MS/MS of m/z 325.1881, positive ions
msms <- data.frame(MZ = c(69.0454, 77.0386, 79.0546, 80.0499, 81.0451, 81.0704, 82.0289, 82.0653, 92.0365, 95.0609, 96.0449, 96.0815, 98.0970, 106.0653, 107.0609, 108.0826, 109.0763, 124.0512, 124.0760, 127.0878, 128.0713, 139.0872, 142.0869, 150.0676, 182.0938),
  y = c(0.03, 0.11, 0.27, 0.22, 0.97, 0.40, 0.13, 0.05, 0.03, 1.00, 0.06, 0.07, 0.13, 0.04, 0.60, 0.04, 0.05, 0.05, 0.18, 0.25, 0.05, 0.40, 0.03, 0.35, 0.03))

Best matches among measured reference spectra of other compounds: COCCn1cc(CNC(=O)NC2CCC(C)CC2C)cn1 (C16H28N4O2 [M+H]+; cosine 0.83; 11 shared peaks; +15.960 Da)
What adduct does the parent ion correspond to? [M+H]+
Q: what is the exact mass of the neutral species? 324.1798
Molecular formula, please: C15H24N4O4
Can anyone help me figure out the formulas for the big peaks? 139.0872 C7H11N2O+, 107.0609 C6H7N2+, 95.0609 C5H7N2+, 81.0704 C6H9+, 81.0451 C4H5N2+
Tentative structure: COCCn1cc(CNC(=O)N2CCC(C(=O)O)C(C)C2)cn1
MS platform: Bruker timsTOF Pro 2
Collision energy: 60 eV
